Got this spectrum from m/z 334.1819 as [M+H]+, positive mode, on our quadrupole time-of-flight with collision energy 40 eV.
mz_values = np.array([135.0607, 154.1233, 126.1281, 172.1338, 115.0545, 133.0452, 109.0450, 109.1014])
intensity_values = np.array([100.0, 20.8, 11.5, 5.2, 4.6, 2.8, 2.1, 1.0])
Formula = C19H24FNO3
Smiles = CC(C)(C(=O)O)C1CCCN(C(=O)C2CCc3cc(F)ccc32)C1
